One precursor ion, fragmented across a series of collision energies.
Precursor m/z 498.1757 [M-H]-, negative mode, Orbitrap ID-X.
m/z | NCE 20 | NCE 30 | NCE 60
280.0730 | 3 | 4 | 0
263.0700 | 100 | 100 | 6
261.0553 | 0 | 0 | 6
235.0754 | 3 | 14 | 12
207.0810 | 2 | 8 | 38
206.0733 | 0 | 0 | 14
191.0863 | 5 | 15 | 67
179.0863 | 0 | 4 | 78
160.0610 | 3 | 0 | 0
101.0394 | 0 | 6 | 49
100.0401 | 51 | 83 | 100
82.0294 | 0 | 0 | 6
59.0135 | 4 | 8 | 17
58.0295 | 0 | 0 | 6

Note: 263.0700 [C17H11O3-] is the top peak at low CE, replaced by 100.0401 [C4H6NO2-] once the energy is high.
Formula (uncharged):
C26H29NO9
Which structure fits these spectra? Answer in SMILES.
COCC1OC(OC2OC(=O)C(C(O)c3ccccc3)=C2c2ccccc2)C(NC(C)=O)C(O)C1O
